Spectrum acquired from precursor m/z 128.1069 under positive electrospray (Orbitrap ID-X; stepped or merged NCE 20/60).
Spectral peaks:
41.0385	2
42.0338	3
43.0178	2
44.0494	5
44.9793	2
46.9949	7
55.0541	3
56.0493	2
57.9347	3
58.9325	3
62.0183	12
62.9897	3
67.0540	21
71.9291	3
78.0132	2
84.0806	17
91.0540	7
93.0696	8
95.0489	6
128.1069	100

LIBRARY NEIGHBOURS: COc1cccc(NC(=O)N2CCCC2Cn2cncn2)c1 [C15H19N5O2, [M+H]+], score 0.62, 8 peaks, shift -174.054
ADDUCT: [M+H]+
FORMULA: C7H13NO
PRECURSOR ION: C7H14NO+
DIAGNOSTIC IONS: 84.0806 = tetrahydropyridinium (piperidine type)
CLASS: Tropane alkaloids
NP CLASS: Alkaloids; Ornithine alkaloids; Tropane alkaloids
NAME: Nortropine
SMILES: OC1CC2CCC(C1)N2
REPORTED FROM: Morus alba, Forsythia koreana
